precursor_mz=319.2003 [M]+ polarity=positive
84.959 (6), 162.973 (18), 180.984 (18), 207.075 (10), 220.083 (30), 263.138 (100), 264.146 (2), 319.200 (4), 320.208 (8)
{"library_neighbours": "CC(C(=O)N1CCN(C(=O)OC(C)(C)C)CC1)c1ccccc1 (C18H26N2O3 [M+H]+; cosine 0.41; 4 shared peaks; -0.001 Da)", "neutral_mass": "319.2008", "formula": "C16H25N5O2", "fragments": "263.138 C12H17N5O2+, 220.083 C9H10N5O2+, 207.075 C8H9N5O2+", "neutral_losses": "C4H8 (butene) to 263.138", "rdbe": "7", "smiles": "CC(C)CN1CCn2c1nc1c2c(=O)n(CC(C)C)c(=O)n1C", "instrument": "Orbitrap ID-X", "collision_energy": "NCE 30"}
